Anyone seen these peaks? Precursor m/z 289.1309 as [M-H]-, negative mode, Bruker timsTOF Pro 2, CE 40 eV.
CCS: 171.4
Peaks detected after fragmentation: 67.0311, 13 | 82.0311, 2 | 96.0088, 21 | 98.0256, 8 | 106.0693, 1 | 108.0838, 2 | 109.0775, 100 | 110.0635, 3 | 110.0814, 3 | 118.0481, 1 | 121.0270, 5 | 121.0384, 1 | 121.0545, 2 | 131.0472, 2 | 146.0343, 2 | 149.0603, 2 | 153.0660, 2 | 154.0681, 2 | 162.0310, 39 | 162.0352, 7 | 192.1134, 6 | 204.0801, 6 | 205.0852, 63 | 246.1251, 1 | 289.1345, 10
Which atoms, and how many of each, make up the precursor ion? C14H17N4O3-
Which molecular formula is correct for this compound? C14H18N4O3
Functional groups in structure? amide; imide; pyrazole
Putative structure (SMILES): CCCn1cc(C(=O)N(C2CC2)C2CC(=O)NC2=O)cn1
Name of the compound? N-cyclopropyl-N-(2,5-dioxopyrrolidin-3-yl)-1-propyl-1H-pyrazole-4-carboxamide
